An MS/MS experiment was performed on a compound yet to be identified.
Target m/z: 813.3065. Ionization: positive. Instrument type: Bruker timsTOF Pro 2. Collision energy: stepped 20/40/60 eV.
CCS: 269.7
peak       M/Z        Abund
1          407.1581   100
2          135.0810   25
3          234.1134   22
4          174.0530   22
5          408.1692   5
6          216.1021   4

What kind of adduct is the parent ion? [2M+H]+. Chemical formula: C21H21F3N2O3. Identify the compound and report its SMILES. COc1ccc(CCNC(=O)C2CC(=O)N(c3cccc(C(F)(F)F)c3)C2)cc1. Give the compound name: N-[2-(4-methoxyphenyl)ethyl]-5-oxo-1-[3-(trifluoromethyl)phenyl]pyrrolidine-3-carboxamide.
